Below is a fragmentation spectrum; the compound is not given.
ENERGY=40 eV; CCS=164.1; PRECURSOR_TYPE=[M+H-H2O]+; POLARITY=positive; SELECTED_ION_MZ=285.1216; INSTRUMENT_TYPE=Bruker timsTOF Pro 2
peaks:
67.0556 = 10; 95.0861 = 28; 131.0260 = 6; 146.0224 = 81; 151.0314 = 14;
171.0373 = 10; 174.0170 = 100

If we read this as [M+H-H2O]+, the neutral should be 285.1216 + 17.0033 = 302.1249 Da.
Taking C14H17F3N2O2 from the 38 candidates at 10 ppm (+2.2 ppm error, RDBE 6).
Top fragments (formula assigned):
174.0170 C7H3F3NO+, loss of C7H13N
171.0373 C7H5F2N2O+, loss of C7H11F
151.0314 C7H4FN2O+, loss of C7H12F2
146.0224 C6H3F3N+, loss of C8H13NO
95.0861 C7H11+, loss of C7H5F3N2O
Everything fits O=C(NCC(O)C1CCCC1)c1cccnc1C(F)(F)F, a C14H17F3N2O2 molecule.
